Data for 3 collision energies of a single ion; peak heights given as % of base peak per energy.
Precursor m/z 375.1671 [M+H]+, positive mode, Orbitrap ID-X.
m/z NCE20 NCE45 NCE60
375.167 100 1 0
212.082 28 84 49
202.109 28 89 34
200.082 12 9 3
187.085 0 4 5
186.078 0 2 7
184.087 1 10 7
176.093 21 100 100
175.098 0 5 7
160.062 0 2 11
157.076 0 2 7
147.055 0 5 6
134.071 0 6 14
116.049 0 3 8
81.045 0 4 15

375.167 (C19H19N8O+) dominates at low energy and 176.093 (C8H10N5+) at high energy.
Q: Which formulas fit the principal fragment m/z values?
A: 212.082 C12H10N3O+; 202.109 C10H12N5+; 200.082 C11H10N3O+; 184.087 C11H10N3+; 176.093 C8H10N5+; 160.062 C7H6N5+; 134.071 C7H8N3+; 81.045 C4H5N2+
Q: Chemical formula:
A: C19H18N8O
Q: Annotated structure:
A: Cc1nc2ncnn2c(N2CC(n3nc(-c4ccncc4)ccc3=O)C2)c1C
